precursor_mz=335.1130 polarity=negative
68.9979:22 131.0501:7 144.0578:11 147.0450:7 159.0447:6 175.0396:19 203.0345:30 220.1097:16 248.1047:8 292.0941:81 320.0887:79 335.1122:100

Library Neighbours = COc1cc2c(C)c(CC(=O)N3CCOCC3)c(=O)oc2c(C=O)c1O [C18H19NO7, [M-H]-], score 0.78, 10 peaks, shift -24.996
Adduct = [M-H]-
Formula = C17H20O7
Fragments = 320.0887 C16H16O7-, 292.0941 C15H16O6-, 203.0345 C11H7O4-
Smiles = O(CCOC)CCc1c(C)c2cc(OC)c(O)c(C=O)c2oc1=O
Instrument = Orbitrap ID-X, MSn scans merged into one pseudo-MS2
Collision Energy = merged NCE 20/30/40/60
